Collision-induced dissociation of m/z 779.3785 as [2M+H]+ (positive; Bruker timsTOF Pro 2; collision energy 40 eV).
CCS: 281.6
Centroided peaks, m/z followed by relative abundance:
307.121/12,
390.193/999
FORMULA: C22H23N5O2
SMILES: N1(c2cnn(C3CCCN(C(=O)c4cncc5ccccc45)C3)c(=O)c2)CCC1
